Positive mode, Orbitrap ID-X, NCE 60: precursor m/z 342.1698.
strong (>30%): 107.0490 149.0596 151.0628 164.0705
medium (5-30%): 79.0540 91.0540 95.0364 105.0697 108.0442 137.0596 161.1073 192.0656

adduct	[M+H]+
neutral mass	341.1627
precursor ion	C20H24NO4+
fragments	164.0705 C9H10NO2+, 151.0628 C8H9NO2+, 107.0490 C7H7O+, 95.0364 C5H5NO+, 91.0540 C7H7+
diagnostic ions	91.0540 = benzyl/tropylium
formula	C20H23NO4
rdbe	10
groups	amide, benzene ring
smiles	CCC(C)c1ccc(OCC(=O)Nc2ccc3c(c2)OCCO3)cc1
